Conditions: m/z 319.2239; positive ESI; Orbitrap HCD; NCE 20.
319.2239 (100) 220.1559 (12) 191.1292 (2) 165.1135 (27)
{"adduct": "[M+H]+", "neutral_mass": "318.2168", "formula": "C16H26N6O", "smiles": "CN(C)c1ccc(N2CCN(CC(=O)N3CCCC3)CC2)nn1", "name": "2-{4-[6-(dimethylamino)pyridazin-3-yl]piperazin-1-yl}-1-(pyrrolidin-1-yl)ethan-1-one"}
